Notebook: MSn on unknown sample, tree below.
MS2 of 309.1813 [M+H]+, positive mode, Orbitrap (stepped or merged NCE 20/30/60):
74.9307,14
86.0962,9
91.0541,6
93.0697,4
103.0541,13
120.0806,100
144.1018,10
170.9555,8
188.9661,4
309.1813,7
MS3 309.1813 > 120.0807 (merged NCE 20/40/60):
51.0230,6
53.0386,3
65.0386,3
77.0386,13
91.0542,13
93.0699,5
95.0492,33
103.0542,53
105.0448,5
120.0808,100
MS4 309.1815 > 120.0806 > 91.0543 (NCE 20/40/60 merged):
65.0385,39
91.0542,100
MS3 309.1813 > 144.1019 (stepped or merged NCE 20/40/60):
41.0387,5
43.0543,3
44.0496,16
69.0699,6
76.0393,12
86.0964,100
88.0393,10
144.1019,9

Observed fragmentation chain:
C16H25N2O4+ -(C8H15NO4)-> C8H10N+ -(CH3N)-> C7H7+
C16H25N2O4+ -(C9H11NO2)-> C7H14NO2+
Question: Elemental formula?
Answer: C16H24N2O4
Question: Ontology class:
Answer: Organic acids and derivatives > Peptidomimetics > Hybrid peptides
Question: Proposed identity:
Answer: Bestatin
Question: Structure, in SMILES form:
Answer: CC(C)CC(NC(=O)C(O)C(N)Cc1ccccc1)C(=O)O
